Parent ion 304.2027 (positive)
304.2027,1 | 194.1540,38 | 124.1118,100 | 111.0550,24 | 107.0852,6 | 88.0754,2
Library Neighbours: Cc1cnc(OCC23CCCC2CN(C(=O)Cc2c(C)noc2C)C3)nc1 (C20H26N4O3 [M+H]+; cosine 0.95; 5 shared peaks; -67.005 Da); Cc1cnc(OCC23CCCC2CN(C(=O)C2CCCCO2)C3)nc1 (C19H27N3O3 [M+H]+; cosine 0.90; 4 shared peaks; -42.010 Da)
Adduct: [M+H]+
Neutral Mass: 303.1947
Candidate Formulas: C10H25N9S (+0.2 ppm), C14H26FN3O3 (-1.3 ppm), C17H25N3O2 (+2.5 ppm), C15H30NO3P (-3.0 ppm), C16H30ClNO2 (-3.6 ppm)
Formula: C17H25N3O2
Fragments: 194.1540 C12H20NO+; 124.1118 C8H14N+; 111.0550 C5H7N2O+
Groups: amide, pyrrolidine, pyrimidine
Smiles: Cc1cnc(OCC23CCCC2CN(C(=O)C(C)C)C3)nc1
Instrument: Orbitrap ID-X
Collision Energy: NCE 30%
